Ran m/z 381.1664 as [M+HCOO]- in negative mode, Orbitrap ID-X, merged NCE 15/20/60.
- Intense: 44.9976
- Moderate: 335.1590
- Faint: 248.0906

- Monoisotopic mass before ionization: 336.1685
- Formulas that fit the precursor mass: C15H26F2N2O2S (-0.3 ppm), C17H24N2O5 (-1.0 ppm), C11H25N6O4P (+2.1 ppm), C14H25FN2O6 (-4.4 ppm), C18H20N6O (-4.9 ppm); 20 CHNOPSFCl formulas within 5 ppm
- Elemental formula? C17H24N2O5
- Proposed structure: c1(CNC(=O)C2CC(=O)N(CCOC)C2)cc(OC)ccc1OC
- Identify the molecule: N-(2,5-DIMETHOXYBENZYL)-1-(2-METHOXYETHYL)-5-OXO-3-PYRROLIDINECARBOXAMIDE
